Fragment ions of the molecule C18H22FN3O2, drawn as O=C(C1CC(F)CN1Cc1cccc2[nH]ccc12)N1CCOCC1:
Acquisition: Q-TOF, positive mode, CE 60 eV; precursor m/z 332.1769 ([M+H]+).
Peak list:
130.066   999, 103.055   103, 77.039   61
